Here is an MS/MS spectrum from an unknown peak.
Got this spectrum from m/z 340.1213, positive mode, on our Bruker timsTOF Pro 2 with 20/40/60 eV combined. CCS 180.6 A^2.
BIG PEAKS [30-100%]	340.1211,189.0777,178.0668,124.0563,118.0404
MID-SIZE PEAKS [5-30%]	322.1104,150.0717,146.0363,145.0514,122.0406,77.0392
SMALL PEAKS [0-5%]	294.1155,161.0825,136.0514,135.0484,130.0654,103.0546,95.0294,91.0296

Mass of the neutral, [M+H]+ basis: 340.1213 - 1.0073 = 339.1140 Da
Got 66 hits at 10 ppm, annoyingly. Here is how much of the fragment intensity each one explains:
C14H15F2N5O3 -0.8 ppm, 100%
C15H19FN3O3P -2.3 ppm, 95%
C17H14FN5O2 +2.6 ppm, 100%
C16H19ClFN3O2 -2.8 ppm, 95%
C12H15ClFN9 +5.1 ppm, 91%
Tie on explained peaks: C17H14FN5O2 vs C14H15F2N5O3. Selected C17H14FN5O2 at +2.6 ppm, RDBE 13.
Can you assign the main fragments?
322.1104 C17H13FN5O+, loss of water (H2O)
294.1155 C16H13FN5+, loss of CH2O2
178.0668 C10H9FNO+, loss of C7H6N4O
150.0717 C9H9FN+, loss of C8H6N4O2
145.0514 C7H5N4+, loss of C10H10FNO2
124.0563 C7H7FN+, loss of C10H8N4O2
122.0406 C7H5FN+, loss of C10H10N4O2
118.0404 C6H4N3+, loss of C11H11FN2O2
Conclusion: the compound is c1(N2CCC(NC(=O)c3ccc4nc[nH]c4n3)C2=O)ccccc1F, formula C17H14FN5O2.
